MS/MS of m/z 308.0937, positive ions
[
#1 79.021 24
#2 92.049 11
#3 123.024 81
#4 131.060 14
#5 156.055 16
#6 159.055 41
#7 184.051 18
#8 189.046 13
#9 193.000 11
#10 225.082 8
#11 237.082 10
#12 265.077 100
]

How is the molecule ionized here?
[M+H]+
Give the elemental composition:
C16H10FN5O
Precursor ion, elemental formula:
C16H11FN5O+
Top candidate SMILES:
c1cccc(-n2nnnc2-c2cnoc2-c2ccccc2F)c1
MS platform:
Orbitrap ID-X
Which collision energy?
NCE 30%
